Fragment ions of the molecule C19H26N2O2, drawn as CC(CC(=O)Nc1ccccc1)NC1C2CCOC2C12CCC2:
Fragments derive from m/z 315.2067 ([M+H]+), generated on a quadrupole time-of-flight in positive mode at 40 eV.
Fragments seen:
abundant: [180.139 [C11H18NO+], 137.096 [C9H13O+], 109.065 [C7H9O+], 98.097 [C6H12N+], 91.054 [C7H7+], 81.070 [C6H9+], 79.054 [C6H7+], 67.054 [C5H7+]]
